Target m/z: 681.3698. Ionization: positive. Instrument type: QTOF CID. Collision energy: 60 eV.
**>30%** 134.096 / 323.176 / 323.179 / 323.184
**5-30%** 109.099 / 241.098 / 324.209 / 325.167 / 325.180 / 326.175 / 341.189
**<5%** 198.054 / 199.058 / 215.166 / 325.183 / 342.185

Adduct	[2M+H]+
Neutral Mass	340.1821
Formula	C17H28N2O3S
Smiles	CC(NCc1ccc(S(=O)(=O)N(C)C)cc1)C1(O)CCCCC1
